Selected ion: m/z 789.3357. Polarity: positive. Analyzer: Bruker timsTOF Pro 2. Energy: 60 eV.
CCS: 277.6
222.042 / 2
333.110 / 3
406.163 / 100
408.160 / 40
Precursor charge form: [2M+Na]+. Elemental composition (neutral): C17H26ClN5O3.
